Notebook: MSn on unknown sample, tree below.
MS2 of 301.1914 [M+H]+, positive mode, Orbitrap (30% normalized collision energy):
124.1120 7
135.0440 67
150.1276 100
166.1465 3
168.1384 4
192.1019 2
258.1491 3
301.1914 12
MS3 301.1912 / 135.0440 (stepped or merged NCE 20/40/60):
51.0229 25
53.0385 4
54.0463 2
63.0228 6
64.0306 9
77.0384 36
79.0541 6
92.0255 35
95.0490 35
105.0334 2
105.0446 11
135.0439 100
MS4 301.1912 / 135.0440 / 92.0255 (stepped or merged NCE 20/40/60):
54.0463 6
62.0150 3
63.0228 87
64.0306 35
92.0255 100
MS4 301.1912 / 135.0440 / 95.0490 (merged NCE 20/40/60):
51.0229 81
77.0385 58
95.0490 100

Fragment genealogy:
C18H25N2O2+, minus C10H18N2 gives C8H7O2+, minus C2H3O gives C6H4O+
C18H25N2O2+, minus C10H18N2 gives C8H7O2+, minus C2O gives C6H7O+
1. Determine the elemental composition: C18H24N2O2
2. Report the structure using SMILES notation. COc1ccccc1C(=O)N1CC(N2CC3CCCC3C2)C1
